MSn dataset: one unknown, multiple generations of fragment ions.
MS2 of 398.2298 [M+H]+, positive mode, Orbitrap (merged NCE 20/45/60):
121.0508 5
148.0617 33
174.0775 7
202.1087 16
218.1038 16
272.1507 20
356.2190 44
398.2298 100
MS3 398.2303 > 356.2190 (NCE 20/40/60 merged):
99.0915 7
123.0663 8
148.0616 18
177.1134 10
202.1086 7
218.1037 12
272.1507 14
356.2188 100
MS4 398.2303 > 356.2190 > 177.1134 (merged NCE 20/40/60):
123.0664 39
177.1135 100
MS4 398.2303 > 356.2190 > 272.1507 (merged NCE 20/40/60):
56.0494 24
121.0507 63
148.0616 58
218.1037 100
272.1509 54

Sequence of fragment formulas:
C20H28N7O2+ -(C2H2O)-> C18H26N7O+ -(C4H8N2)-> C14H18N5O+
- What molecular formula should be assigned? C20H27N7O2
- Report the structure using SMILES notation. CC(=O)N1CCN(CC#CCOC2CCN(c3ccc4nncn4n3)CC2)CC1
